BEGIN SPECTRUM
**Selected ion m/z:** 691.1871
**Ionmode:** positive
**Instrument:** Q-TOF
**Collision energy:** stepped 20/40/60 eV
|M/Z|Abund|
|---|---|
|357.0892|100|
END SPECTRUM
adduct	[2M+Na]+
formula	C16H18N2O4S
